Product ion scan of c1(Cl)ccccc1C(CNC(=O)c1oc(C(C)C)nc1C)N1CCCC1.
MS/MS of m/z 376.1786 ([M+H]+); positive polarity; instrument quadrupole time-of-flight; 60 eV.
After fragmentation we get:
+++ (> 30 %): 96.0811 124.0762. ++ (5–30 %): 72.0810 82.0287 152.0710.
Ion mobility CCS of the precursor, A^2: 194.5
